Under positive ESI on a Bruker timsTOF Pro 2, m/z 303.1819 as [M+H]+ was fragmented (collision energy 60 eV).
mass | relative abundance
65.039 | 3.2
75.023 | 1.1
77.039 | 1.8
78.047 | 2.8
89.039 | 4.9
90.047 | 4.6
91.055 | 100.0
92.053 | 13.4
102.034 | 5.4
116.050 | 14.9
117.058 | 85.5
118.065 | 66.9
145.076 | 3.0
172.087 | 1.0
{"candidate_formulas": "C16H22N4O2 (+1.2 ppm), C16H30OS2 (+2.7 ppm), C11H22F4N4O (+5.5 ppm); 15 CHNOPSFCl formulas within 10 ppm", "formula": "C16H22N4O2", "diagnostic_ions": "91.055 = benzyl/tropylium", "rdbe": "8", "groups": "secondary amine, benzene ring", "smiles": "CCOC1COCC1NCc1ccc(-n2cncn2)c(C)c1", "name": "rac-(3R,4S)-4-ethoxy-N-{[3-methyl-4-(1H-1,2,4-triazol-1-yl)phenyl]methyl}oxolan-3-amine"}
